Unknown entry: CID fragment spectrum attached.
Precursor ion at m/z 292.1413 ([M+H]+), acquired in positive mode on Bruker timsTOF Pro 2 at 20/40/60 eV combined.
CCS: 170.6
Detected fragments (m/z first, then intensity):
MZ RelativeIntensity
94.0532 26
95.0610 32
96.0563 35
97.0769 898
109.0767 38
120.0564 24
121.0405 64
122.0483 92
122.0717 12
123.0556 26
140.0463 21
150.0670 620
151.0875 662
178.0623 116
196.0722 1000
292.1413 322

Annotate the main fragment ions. 196.0722 C8H10N3O3+; 178.0623 C8H8N3O2+; 151.0875 C8H11N2O+; 150.0670 C7H8N3O+; 97.0769 C5H9N2+
Anyone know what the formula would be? C13H17N5O3
Inferred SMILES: OC(=O)Cn1cc(NC(=O)CCn2nc(C)cc2C)cn1
